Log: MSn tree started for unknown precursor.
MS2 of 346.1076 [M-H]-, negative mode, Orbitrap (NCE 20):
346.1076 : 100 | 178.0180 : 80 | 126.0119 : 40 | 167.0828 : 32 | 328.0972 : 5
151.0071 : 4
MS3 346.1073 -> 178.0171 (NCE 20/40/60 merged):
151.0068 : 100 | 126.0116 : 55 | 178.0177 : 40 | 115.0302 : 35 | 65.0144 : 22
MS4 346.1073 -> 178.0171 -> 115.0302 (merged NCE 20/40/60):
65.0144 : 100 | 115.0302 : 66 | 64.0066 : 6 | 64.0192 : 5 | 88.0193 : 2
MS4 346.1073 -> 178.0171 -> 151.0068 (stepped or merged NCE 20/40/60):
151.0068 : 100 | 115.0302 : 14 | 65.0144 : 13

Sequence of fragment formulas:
C16H17ClN5O2- -(C8H12N2O2)-> C8H5ClN3- -(CHN)-> C7H4ClN2-
Formula: C16H18ClN5O2
Smiles: NC(=O)C1(NC(=O)c2cnn(-c3ccc(Cl)cc3)n2)CCCCC1
